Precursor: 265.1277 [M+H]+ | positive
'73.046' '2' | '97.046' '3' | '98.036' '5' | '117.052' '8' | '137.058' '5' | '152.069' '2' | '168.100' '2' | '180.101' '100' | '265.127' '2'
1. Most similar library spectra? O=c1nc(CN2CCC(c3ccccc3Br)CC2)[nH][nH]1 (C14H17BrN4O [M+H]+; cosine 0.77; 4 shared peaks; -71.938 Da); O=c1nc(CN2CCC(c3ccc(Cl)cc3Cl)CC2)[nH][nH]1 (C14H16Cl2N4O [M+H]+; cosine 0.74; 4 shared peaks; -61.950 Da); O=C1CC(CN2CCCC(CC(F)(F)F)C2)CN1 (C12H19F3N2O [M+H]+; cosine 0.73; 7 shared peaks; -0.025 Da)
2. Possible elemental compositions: C10H15F3N4O (+2.4 ppm), C8H20N6S2 (+5.1 ppm), C12H16N4O3 (-6.9 ppm); 13 CHNOPSFCl formulas within 10 ppm
3. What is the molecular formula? C10H15F3N4O
4. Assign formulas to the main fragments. 180.101 C8H13F3N+, 137.058 C6H8F3+, 117.052 C6H7F2+, 98.036 C3H4N3O+
5. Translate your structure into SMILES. O=c1nc(CN2CCCC(CC(F)(F)F)C2)[nH][nH]1
6. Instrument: Bruker timsTOF Pro 2
7. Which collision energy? 40 eV
8. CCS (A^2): 155.4
